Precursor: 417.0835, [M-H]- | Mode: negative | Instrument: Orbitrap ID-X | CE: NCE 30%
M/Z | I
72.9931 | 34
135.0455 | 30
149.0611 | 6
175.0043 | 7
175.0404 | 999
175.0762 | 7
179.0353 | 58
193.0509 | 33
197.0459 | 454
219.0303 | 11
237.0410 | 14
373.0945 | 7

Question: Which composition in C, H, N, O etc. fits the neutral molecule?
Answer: C20H18O10
Question: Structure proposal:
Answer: O=C(O)Cc1c(C=CC(=O)OC(Cc2ccc(O)c(O)c2)C(=O)O)ccc(O)c1O
Question: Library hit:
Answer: Salvianolic acid D
